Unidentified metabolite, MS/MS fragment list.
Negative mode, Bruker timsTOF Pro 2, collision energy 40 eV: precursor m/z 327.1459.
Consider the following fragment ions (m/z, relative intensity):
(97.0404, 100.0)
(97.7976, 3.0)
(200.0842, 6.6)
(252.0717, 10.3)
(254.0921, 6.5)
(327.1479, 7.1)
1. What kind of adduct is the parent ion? [M-H]-
2. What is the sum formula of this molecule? C17H20N4O3
3. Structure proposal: CC(=O)N1CCc2cc(NC(C)C(=O)Nc3cc(C)on3)ccc21
